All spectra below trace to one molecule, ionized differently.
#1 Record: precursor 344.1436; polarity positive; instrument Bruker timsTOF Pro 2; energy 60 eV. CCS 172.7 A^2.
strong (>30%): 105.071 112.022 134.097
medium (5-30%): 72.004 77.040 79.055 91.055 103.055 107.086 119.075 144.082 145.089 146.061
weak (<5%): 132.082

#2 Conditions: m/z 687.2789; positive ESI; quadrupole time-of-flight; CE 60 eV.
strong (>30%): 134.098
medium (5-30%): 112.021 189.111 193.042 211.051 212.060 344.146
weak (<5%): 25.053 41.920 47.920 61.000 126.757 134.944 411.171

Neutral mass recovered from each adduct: 343.1363 from 344.1436 as [M+H]+; 343.1358 from 687.2789 as [2M+H]+.
{"formula": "C18H21N3O2S", "fragments": "from the [2M+H]+ precursor, 193.042 C9H9N2OS+, 134.098 C9H12N+, 112.021 C5H6NS+", "smiles": "Cc1csc(CNC(=O)C2CC(=O)N(c3cccc(C)c3C)C2)n1"}
